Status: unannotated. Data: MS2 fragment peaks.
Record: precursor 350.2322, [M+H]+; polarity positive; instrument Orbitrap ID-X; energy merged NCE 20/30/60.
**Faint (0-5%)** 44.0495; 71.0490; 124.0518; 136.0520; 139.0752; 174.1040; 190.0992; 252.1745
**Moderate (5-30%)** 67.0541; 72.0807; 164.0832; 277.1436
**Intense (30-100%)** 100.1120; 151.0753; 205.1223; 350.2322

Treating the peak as [M+H]+ leaves a neutral of 350.2322 - 1.0073 = 349.2249 Da.
10 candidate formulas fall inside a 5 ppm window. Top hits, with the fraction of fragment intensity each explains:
C20H31NO4 -1.1 ppm, 99%
C14H32N5O3P +1.9 ppm, 35%
C13H31N7O2S -3.1 ppm, 34%
C13H28FN7O3 +3.3 ppm, 33%
Going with C20H31NO4 here - most fragments fit it, -1.1 ppm off, RDBE 6.
Major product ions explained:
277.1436 C16H21O4+, loss of diethylamine (C4H11N)
205.1223 C13H17O2+, loss of C7H15NO2
164.0832 C10H12O2+, loss of C10H20NO2
151.0753 C9H11O2+, loss of C11H21NO2
139.0752 C8H11O2+, loss of C12H21NO2
100.1120 C6H14N+, loss of C14H18O4
72.0807 C4H10N+, loss of C16H22O4
67.0541 C5H7+, loss of C15H25NO4
44.0495 C2H6N+, loss of C18H26O4
Interpreted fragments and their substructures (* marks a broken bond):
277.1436 *CCOC(=O)C1(c2ccc(OC)c(OC)c2)CCCC1
205.1223 *C1(c2ccc(OC)c(OC)c2)CCCC1
139.0752 *c1ccc(OC)c(OC)c1
100.1120 *CCN(CC)CC
Verdict: CCN(CC)CCOC(=O)C1(c2ccc(OC)c(OC)c2)CCCC1 (formula C20H31NO4).
